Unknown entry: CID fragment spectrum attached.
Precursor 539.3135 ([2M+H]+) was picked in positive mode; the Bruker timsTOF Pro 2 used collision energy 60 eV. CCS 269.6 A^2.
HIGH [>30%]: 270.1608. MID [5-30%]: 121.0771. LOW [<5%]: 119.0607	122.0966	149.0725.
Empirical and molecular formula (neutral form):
C16H19N3O
Output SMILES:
Cc1ccc(C)c(NC(=O)C2CCn3ccnc3C2)c1
